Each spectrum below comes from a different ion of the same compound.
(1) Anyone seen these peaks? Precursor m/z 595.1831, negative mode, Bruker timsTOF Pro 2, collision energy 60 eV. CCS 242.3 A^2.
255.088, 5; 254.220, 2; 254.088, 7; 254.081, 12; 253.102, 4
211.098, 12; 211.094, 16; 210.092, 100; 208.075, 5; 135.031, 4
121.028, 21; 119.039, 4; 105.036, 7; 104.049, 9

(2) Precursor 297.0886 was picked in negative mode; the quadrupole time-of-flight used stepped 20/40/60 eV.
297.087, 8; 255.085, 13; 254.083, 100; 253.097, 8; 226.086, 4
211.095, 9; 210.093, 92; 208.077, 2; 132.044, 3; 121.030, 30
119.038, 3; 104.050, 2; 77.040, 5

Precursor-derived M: 298.0952 from 595.1831 as [2M-H]-, 298.0959 from 297.0886 as [M-H]-.
Q: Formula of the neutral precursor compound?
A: C16H14N2O4
Q: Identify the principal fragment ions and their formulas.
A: from the [M-H]- precursor, 254.083 C15H12NO3-; 253.097 C15H13N2O2-; 210.093 C14H12NO-; 121.030 C7H5O2-; 77.040 C6H5-
Q: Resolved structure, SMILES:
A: NC(=O)C(NC(=O)c1ccc(C(=O)O)cc1)c1ccccc1
